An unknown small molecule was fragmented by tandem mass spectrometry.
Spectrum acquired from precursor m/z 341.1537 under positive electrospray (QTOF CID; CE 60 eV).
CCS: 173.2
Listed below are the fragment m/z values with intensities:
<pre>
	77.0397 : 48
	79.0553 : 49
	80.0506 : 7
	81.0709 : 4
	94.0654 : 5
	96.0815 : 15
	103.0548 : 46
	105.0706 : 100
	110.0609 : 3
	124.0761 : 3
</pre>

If [M+H]+ is correct, the neutral compound is 341.1537 - 1.0073 = 340.1464 Da.
formula_candidates=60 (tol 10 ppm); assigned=C16H24N2O4S; error=+2.2 ppm; rdbe=6
Assigned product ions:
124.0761 C7H10NO+, loss of C9H15NO3S
105.0706 C8H9+, loss of C8H16N2O4S
103.0548 C8H7+, loss of C8H18N2O4S
96.0815 C6H10N+, loss of C10H15NO4S
94.0654 C6H8N+, loss of C10H17NO4S
81.0709 C6H9+, loss of C10H16N2O4S
80.0506 C5H6N+, loss of C11H19NO4S
79.0553 C6H7+, loss of C10H18N2O4S
77.0397 C6H5+, loss of C10H20N2O4S; phenyl
Bond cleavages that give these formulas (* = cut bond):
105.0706 *c1ccccc1CC
103.0548 *c1ccccc1CC
79.0553 *c1ccccc1*
77.0397 *c1ccccc1*
The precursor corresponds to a C16H24N2O4S species with structure C(C)c1ccccc1S(=O)(=O)N1CCCC(O)(CC(=O)NC)C1.
